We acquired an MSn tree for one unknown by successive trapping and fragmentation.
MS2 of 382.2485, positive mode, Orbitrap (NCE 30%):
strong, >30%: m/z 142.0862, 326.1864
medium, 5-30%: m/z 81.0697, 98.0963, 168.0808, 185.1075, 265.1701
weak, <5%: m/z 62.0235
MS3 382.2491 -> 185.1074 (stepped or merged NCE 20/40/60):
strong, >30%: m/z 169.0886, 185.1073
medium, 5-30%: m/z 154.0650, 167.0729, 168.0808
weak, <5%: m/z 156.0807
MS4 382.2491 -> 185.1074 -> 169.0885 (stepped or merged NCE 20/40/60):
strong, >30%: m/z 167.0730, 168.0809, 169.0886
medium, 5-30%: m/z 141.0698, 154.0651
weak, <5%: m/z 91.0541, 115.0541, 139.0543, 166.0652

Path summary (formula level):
C23H32N3O2+ -(C11H19NO2)-> C12H13N2+ -(H2N)-> C12H11N+
Q: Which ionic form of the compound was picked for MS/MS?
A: [M+H]+
Q: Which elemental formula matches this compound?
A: C23H31N3O2
Q: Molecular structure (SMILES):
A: CC(C)(C)OC(=O)NC1CCC(NCc2cccc(-c3ccncc3)c2)CC1
